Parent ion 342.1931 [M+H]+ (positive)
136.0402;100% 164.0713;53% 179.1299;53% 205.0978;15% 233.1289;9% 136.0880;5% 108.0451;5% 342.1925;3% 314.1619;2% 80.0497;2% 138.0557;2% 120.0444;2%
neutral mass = 341.1852
formula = C18H23N5O2
rdbe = 10
name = 4-[4-(2-ethoxy-6-methylpyridine-3-carbonyl)piperazin-1-yl]-2-methylpyrimidine
smiles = CCOc1nc(C)ccc1C(=O)N1CCN(c2ccnc(C)n2)CC1
instrument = Bruker timsTOF Pro 2
collision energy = 40 eV
ccs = 190.4
